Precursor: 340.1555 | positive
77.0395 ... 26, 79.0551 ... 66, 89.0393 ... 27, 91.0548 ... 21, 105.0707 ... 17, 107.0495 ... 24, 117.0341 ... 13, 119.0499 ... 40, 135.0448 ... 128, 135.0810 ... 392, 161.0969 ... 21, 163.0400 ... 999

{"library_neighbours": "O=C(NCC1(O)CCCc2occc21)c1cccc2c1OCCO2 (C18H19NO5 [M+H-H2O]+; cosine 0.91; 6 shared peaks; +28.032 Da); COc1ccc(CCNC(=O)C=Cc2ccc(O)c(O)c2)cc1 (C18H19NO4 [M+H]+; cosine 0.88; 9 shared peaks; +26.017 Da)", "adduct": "[M+H]+", "neutral_mass": "339.1471", "formula": "C20H21NO4", "fragments": "163.0400 C9H7O3+, 135.0810 C9H11O+, 135.0448 C8H7O2+, 119.0499 C8H7O+, 79.0551 C6H7+", "diagnostic_ions": "107.0495 = hydroxybenzyl; 91.0548 = benzyl/tropylium; 77.0395 = phenyl", "smiles": "COc1ccc2c(c1)N(C(=O)c1cccc(CC(=O)O)c1)CCCC2", "instrument": "Bruker timsTOF Pro 2", "collision_energy": "40 eV", "ccs": "177.9"}
